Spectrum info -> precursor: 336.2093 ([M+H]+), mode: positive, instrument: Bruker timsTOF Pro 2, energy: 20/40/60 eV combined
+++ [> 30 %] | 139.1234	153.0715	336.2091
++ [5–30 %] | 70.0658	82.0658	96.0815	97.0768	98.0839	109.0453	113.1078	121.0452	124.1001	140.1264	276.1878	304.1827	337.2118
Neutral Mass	335.2009
Fragments	304.1827 C17H23FN3O+, 153.0715 C9H10FO+, 139.1234 C8H15N2+
Formula	C18H26FN3O2
Smiles	COC(C)(C(=O)N1CC(N2CCN(C)CC2)C1)c1ccccc1F
